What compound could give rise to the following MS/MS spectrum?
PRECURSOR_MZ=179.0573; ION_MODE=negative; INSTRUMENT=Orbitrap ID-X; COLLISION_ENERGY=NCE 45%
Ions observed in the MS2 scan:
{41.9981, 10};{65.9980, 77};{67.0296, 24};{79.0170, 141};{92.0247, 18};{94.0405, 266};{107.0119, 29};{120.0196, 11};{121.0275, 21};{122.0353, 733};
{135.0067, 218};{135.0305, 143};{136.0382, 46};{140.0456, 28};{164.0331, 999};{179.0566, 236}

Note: [M-H]- assumed; M = 179.0573 + 1.0073 = 180.0646 Da.
Searched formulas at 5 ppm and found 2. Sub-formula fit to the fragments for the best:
C7H8N4O2 -0.8 ppm, 100%
C7H16OS2 +1.8 ppm, 2%
In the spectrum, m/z 135.0067 is attributed to C5HN3O2- from C7H8N4O2, which C7H16OS2 cannot reproduce.
Note: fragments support C7H8N4O2 best. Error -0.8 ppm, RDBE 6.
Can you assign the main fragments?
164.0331 C6H4N4O2-, loss of a methyl radical (CH3)
136.0382 C5H4N4O-, loss of C2H3O
135.0305 C5H3N4O-, loss of C2H4O
135.0067 C5HN3O2-, loss of C2H6N
The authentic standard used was theophylline, C7H8N4O2, SMILES [nH]1cnc2c1c(=O)n(C)c(=O)n2C.
Class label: Imidazopyrimidines / Purines and purine derivatives
